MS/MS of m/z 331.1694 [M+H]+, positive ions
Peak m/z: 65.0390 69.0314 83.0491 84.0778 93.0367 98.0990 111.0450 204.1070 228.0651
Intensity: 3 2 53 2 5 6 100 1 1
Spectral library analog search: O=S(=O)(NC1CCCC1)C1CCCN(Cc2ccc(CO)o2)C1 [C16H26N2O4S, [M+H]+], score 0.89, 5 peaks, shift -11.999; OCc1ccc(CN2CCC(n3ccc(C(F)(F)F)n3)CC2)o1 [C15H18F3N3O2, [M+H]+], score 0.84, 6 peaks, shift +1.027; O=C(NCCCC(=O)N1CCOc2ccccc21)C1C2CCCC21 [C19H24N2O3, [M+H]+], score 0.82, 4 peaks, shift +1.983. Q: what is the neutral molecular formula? C15H26N2O4S. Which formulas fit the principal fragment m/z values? 111.0450 C6H7O2+; 83.0491 C5H7O+. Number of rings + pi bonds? 4. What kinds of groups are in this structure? alcohol, secondary amine, sulfonamide, piperidine, furan. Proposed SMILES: CC1CN(S(=O)(=O)C(C)C)CCC1NCc1ccc(CO)o1. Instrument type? Bruker timsTOF Pro 2. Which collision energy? 40 eV. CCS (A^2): 174.1.
